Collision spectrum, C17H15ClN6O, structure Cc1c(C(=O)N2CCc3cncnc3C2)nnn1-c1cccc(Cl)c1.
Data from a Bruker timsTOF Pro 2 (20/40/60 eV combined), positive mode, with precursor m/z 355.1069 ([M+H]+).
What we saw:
107.0613 341 C6H7N2+
134.0721 999 C7H8N3+
135.0794 584
152.0266 117
192.0218 214
194.0375 464
200.0826 148
236.1193 120
263.1299 271
284.0826 152
327.1014 523
355.1070 240 C17H16ClN6O+
Ion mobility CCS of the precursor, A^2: 195.4
